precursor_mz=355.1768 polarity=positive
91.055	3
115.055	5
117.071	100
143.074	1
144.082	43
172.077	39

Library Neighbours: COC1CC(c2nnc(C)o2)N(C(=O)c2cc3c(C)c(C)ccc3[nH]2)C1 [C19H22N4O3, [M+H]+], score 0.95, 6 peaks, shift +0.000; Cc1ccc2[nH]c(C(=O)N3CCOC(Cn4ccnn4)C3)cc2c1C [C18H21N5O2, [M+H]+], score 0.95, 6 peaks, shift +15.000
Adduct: [M+H]+
Formula: C19H22N4O3
Fragments: 172.077 C11H10NO+; 144.082 C10H10N+; 115.055 C9H7+
Groups: amide; methoxy; benzene ring; indole; pyrrolidine
Smiles: COC1CC(c2nnc(C)o2)N(C(=O)c2cc3c(C)cc(C)cc3[nH]2)C1
Name: 2-[(2R,4S)-4-methoxy-2-(5-methyl-1,3,4-oxadiazol-2-yl)pyrrolidine-1-carbonyl]-4,6-dimethyl-1H-indole
Instrument: Bruker timsTOF Pro 2
Collision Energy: 60 eV
Ccs: 189.9
